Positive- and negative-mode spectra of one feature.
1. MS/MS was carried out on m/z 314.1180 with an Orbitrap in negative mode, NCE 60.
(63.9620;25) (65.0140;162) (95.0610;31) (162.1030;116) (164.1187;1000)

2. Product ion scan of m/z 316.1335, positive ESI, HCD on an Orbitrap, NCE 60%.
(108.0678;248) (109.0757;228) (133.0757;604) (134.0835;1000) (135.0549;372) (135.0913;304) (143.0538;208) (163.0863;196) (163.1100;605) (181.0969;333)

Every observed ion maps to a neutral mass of 315.1253 from 314.1180 as [M-H]-; 315.1262 from 316.1335 as [M+H]+.
Q: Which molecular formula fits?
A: C13H21N3O4S
Q: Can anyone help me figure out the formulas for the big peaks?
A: from the [M-H]- precursor, 164.1187 C9H14N3-, 162.1030 C9H12N3-, 95.0610 C5H7N2-, 65.0140 C3HN2-
Q: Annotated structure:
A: CCCS(=O)(=O)N1CCCC(c2nc(C(=O)O)c(C)[nH]2)C1
